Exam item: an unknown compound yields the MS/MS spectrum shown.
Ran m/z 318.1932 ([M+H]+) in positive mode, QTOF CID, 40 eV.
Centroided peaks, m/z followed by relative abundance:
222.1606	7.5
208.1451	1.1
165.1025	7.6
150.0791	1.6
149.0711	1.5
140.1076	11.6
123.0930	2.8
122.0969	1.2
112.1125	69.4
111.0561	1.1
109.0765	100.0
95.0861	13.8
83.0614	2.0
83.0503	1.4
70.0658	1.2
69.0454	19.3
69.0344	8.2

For [M+H]+ the neutral molecule weighs 318.1932 - 1.0073 = 317.1859.
Mass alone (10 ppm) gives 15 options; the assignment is C16H23N5O2, error +2.4 ppm, RDBE 8.
Assign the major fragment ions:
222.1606 C12H20N3O+, loss of C4H4N2O
165.1025 C9H13N2O+, loss of C7H11N3O
140.1076 C8H14NO+, loss of C8H10N4O
112.1125 C7H14N+, loss of C9H10N4O2
109.0765 C6H9N2+, loss of C10H15N3O2
69.0454 C3H5N2+, loss of C13H19N3O2
69.0344 C4H5O+, loss of C12H19N5O
Cleavage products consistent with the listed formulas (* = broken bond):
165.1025 *C(c1nc(C2CC2)no1)C(C)C
140.1076 *C(NC(=O)C(*)(C)C)C(C)C
109.0765 *C(C)(C)n1cccn1
69.0454 *n1cccn1
Correct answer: CC(C)C(NC(=O)C(C)(C)n1cccn1)c1nc(C2CC2)no1 with formula C16H23N5O2
